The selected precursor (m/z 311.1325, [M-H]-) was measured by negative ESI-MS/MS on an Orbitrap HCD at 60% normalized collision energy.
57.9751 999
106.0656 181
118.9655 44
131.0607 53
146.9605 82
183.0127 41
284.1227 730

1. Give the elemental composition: C17H20N4S
2. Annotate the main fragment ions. 131.0607 C8H7N2-; 106.0656 C7H8N-; 57.9751 CNS-
3. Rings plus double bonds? 10
4. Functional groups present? aniline nitrogen, nitrile, benzene ring
5. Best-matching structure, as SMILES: Cc1cccc(NC2=NC(=S)N(CC#N)C23CCCCC3)c1
